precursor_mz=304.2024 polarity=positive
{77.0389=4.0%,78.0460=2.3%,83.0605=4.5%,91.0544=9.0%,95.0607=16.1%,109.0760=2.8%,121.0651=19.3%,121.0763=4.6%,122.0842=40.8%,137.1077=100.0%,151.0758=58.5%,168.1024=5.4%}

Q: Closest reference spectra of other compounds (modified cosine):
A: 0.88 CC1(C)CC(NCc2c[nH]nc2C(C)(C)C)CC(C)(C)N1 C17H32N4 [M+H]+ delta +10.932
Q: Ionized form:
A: [M+H]+
Q: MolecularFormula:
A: C17H25N3O2
Q: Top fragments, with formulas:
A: 151.0758 C9H11O2+, 137.1077 C8H13N2+, 122.0842 C7H10N2+
Q: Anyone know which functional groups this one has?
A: methoxy; secondary amine; benzene ring; pyrazole
Q: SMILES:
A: COc1ccc(OC)c(CNCc2c[nH]nc2C(C)(C)C)c1
Q: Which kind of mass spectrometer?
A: Bruker timsTOF Pro 2
Q: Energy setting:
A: 20/40/60 eV combined
Q: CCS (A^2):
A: 177.1
